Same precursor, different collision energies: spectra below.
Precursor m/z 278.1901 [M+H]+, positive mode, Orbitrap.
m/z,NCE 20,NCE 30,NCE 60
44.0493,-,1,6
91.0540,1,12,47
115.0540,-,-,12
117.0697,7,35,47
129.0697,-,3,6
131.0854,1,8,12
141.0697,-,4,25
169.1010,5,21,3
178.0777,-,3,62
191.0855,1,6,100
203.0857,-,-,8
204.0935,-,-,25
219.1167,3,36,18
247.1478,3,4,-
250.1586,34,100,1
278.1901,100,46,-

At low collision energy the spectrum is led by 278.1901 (C20H24N+); at high energy, 191.0855 (C15H11+) takes over.
1. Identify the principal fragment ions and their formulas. 250.1586 C18H20N+, 219.1167 C17H15+, 204.0935 C16H12+, 191.0855 C15H11+, 178.0777 C14H10+, 169.1010 C13H13+, 141.0697 C11H9+, 131.0854 C10H11+
2. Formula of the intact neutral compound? C20H23N
3. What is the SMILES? C1CC2(CCCNC)c3ccccc3C1c1ccccc12
4. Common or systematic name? maprotiline
